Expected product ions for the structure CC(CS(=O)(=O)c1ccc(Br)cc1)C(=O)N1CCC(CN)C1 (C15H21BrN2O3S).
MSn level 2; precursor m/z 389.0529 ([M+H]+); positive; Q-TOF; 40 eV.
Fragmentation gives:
MINOR, up to 5%	82.0662 [C5H8N+] 122.0982
INTERMEDIATE, 5 to 30%	84.0823 [C5H10N+] 101.1087 [C5H13N2+] 169.1330 [C9H17N2O+] 174.9214 [C5H4BrS+] 389.0531 [C15H22BrN2O3S+]
DOMINANT, over 30%	202.9169 [C6H4BrOS+]
CCS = 183.4
